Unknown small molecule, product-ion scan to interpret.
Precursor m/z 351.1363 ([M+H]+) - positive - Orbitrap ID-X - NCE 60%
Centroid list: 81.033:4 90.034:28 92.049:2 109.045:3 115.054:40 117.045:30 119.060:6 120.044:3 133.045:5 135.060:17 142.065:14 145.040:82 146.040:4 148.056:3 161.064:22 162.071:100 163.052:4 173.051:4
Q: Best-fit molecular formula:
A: C18H15FN6O
Q: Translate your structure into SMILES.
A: O=C(NCCc1c[nH]c2ccc(F)cc12)c1ccccc1-n1cnnn1
